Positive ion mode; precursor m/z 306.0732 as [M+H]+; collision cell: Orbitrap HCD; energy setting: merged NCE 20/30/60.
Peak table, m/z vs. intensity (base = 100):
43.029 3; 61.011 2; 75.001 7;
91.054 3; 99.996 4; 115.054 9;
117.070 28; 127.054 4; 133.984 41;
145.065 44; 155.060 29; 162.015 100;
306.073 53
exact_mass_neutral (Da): 305.0657
Which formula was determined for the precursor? C14H16N3OS2+
Deduce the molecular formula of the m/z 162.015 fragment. C4H8N3S2+
Informative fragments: 91.054 = benzyl/tropylium
Molecular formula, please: C14H15N3OS2
How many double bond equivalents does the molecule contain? 9
Q: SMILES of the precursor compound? CCSc1nnc(NC(=O)C2CC2c2ccccc2)s1
